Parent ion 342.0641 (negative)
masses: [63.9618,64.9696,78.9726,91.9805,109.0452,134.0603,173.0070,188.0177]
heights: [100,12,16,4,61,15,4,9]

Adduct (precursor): [M-H]-. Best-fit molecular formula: C15H18FNO3S2. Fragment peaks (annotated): 91.9805 CH2NO2S-, 64.9696 HO2S-, 63.9618 O2S-. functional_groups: alcohol, sulfonamide, benzene ring, thiophene, aryl fluoride. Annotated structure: C(NS(=O)(=O)Cc1cccc(F)c1)C(C)(O)Cc1ccsc1. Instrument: Orbitrap ID-X. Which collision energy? 60% (normalized).
